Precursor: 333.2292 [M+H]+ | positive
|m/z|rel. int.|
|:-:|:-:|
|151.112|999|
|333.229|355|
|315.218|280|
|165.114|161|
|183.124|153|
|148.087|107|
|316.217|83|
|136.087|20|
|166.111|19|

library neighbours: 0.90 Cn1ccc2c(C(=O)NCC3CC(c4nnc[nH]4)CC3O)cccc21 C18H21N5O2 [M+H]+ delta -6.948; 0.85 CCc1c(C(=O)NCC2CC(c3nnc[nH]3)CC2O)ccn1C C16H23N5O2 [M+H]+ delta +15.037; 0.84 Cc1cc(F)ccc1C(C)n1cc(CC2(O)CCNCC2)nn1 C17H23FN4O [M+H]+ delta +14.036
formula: C18H28N4O2
precursor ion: C18H29N4O2+
fragments: 315.218 C18H27N4O+; 183.124 C8H15N4O+; 165.114 C8H13N4+; 151.112 C10H15O+; 148.087 C8H10N3+
smiles: CC1(C)CCC(=CC(=O)NCC2CC(c3nnc[nH]3)CC2O)CC1
instrument: Bruker timsTOF Pro 2
collision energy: 20 eV
ccs: 190.1
